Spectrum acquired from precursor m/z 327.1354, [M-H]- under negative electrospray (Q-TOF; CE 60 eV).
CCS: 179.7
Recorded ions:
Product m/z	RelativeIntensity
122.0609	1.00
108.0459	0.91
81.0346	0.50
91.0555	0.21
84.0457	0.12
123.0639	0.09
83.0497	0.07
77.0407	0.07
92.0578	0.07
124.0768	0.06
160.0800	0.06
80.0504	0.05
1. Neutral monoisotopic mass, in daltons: 328.1423
2. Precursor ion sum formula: C18H19N2O4-
3. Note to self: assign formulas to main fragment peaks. 122.0609 C7H8NO-, 108.0459 C6H6NO-, 91.0555 C7H7-
4. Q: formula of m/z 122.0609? C7H8NO-
5. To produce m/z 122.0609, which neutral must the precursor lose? C11H11NO3
6. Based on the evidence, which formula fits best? C18H20N2O4
7. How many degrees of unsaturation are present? 10
8. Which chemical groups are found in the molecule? carboxylic acid; amide; benzene ring
9. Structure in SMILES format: Cc1nc(C2CC2)oc1C(=O)N(C)C(Cc1ccccc1)C(=O)O
